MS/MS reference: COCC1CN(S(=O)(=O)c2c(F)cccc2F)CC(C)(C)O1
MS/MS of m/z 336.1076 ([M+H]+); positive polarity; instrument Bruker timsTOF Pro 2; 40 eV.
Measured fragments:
strong (>30%): 84.081 [C5H10N+]
medium (5-30%): 176.982 [C6H3F2O2S+] 159.126 [C8H17NO2+] 129.015
weak (<5%): 113.020 [C6H3F2+] 141.027
